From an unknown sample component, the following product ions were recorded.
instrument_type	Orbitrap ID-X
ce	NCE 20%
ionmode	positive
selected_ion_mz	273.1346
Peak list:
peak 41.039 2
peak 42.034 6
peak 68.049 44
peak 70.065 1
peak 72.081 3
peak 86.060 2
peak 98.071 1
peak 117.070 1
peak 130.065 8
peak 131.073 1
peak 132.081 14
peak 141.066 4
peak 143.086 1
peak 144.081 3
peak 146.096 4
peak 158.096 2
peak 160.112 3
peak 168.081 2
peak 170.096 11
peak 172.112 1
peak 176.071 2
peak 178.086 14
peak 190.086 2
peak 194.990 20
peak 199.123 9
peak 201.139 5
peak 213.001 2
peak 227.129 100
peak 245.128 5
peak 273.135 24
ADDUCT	[M+H]+
NEUTRAL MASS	272.1273
NEUTRAL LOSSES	CH2O2 (formic acid (or H2O + CO)) to 227.129
FORMULA	C14H16N4O2
RDBE	9
SMILES	Cn1cc(CN2Cc3ccccc3CC2C(=O)O)nn1
NAME	2-[(1-methyl-1H-1,2,3-triazol-4-yl)methyl]-1,2,3,4-tetrahydroisoquinoline-3-carboxylic acid
